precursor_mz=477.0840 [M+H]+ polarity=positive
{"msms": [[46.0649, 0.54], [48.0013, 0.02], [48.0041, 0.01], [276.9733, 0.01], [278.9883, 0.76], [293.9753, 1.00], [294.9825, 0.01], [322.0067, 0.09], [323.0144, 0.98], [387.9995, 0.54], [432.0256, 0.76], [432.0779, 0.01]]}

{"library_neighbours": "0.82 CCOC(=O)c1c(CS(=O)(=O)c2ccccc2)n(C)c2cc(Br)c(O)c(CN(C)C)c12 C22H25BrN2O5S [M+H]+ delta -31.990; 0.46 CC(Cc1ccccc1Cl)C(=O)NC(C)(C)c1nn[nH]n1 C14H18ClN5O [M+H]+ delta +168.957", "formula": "C22H25BrN2O3S", "neutral_losses": "C2H7N (dimethylamine or ethylamine) to 432.0256", "class": "Organoheterocyclic compounds > Indoles and derivatives > Indolecarboxylic acids and derivatives", "smiles": "CCOC(=O)c1c(CSc2ccccc2)n(C)c2cc(Br)c(O)c(CN(C)C)c12", "name": "Arbidol", "instrument": "Orbitrap ID-X", "collision_energy": "NCE 30"}
